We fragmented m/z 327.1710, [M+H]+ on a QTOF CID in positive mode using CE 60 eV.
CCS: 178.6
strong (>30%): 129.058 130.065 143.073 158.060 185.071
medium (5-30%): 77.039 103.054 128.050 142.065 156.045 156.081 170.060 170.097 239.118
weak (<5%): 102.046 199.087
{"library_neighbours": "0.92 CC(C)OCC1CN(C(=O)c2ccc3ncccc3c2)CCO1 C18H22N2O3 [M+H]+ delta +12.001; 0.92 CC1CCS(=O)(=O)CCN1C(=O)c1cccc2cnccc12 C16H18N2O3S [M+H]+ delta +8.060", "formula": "C19H22N2O3", "rdbe": "10", "smiles": "CC(C)(C(=O)O)C1CCCN(C(=O)c2cccc3cnccc23)C1"}
